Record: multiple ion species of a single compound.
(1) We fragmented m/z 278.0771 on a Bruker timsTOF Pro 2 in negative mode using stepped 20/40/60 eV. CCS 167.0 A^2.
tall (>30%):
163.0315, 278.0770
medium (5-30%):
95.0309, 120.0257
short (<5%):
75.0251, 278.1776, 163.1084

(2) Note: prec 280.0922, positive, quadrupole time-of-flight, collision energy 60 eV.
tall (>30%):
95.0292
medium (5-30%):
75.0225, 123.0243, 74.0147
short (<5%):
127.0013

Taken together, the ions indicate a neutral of 279.0844 from 278.0771 as [M-H]-, 279.0849 from 280.0922 as [M+H]+.
1. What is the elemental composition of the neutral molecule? C13H14FN3OS
2. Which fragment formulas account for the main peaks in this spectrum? from the [M-H]- precursor, 120.0257 C7H3FN-, 95.0309 C6H4F-
3. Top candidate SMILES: CC(C)(C)c1nsc(NC(=O)c2cccc(F)c2)n1
